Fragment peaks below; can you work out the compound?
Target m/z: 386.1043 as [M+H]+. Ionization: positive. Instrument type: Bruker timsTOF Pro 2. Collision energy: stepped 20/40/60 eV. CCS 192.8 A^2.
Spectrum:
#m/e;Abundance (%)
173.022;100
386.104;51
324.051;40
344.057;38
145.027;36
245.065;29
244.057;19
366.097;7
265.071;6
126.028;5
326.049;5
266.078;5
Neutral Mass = 385.0959
Precursor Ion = C18H19F3NO3S+
Fragments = 344.057 C15H13F3NO3S+, 324.051 C15H12F2NO3S+, 173.022 C8H4F3O+
Neutral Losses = C3H6 (propene) to 344.057
Formula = C18H18F3NO3S
Rdbe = 9
Groups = amide; benzene ring; trifluoromethyl
Smiles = c1(C(=O)N(c2ccc(S(C)(=O)=O)cc2)C(C)C)cccc(C(F)(F)F)c1
